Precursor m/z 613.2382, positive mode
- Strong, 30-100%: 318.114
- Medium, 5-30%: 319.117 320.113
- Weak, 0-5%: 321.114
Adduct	[2M+Na]+
Neutral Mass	295.1242
Formula	C15H21NO3S
Instrument	Bruker timsTOF Pro 2
Collision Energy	20/40/60 eV combined
Ccs	246.7
